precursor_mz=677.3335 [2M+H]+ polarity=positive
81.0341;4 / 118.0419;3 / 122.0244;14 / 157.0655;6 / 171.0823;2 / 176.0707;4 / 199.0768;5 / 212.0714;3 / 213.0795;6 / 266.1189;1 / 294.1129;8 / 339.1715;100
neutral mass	338.1630
formula	C20H22N2O3
smiles	CN(C)Cc1ccc(C(=O)N(Cc2ccco2)Cc2ccco2)cc1
name	4-[(dimethylamino)methyl]-N,N-bis[(furan-2-yl)methyl]benzamide
instrument	Bruker timsTOF Pro 2
collision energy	20/40/60 eV combined
ccs	262.8
